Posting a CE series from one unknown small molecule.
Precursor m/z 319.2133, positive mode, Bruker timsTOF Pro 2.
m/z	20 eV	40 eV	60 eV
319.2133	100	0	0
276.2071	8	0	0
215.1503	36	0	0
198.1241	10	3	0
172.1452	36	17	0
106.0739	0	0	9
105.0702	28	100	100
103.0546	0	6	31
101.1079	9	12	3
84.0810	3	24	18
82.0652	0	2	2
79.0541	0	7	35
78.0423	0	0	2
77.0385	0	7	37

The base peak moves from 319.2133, C17H27N4O2+, at the lowest energy to 105.0702, C8H9+, at the highest.
adduct: [M+H]+
fragments: 215.1503 C9H19N4O2+, 172.1452 C8H18N3O+, 105.0702 C8H9+, 103.0546 C8H7+, 101.1079 C5H13N2+, 84.0810 C5H10N+, 79.0541 C6H7+, 77.0385 C6H5+
formula: C17H26N4O2
smiles: CC(NC(N)=O)C(=O)NC1CCN(C(C)c2ccccc2)CC1
name: 2-(carbamoylamino)-N-[1-(1-phenylethyl)piperidin-4-yl]propanamide
